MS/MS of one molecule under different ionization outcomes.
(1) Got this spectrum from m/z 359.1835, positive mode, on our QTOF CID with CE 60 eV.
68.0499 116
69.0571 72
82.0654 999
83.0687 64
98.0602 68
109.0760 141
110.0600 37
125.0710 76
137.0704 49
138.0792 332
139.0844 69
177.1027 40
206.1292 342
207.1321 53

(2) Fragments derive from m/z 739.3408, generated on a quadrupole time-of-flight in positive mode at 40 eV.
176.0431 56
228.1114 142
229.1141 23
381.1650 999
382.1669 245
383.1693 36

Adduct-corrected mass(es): 358.1762 from 359.1835 as [M+H]+, 358.1758 from 739.3408 as [2M+Na]+.
FORMULA	C17H22N6O3
FRAGMENTS	from the [M+H]+ precursor, 206.1292 C11H16N3O+; 125.0710 C6H9N2O+; 109.0760 C6H9N2+; 82.0654 C5H8N+; 68.0499 C4H6N+
SMILES	CCc1cc(O)nc(CN2CCCC2c2nc(C(=O)NC3CC3)no2)n1
